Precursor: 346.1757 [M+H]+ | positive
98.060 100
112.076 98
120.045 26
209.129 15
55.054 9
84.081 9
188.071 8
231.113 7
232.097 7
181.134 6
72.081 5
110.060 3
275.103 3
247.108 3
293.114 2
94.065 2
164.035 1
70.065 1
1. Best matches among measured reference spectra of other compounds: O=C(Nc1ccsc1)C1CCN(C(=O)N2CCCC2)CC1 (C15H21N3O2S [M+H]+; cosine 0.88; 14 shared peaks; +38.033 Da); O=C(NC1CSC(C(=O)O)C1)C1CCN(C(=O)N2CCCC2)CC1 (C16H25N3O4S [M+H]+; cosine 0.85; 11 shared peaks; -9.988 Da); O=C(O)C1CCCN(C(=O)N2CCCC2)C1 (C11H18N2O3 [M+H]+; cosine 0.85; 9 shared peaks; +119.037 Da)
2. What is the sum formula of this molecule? C18H23N3O4
3. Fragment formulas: 120.045 C7H6NO+; 112.076 C6H10NO+; 98.060 C5H8NO+
4. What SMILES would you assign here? O=C(O)c1ccc(NC(=O)C2CCN(C(=O)N3CCCC3)CC2)cc1
5. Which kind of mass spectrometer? Orbitrap ID-X
6. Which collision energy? 30% (normalized)
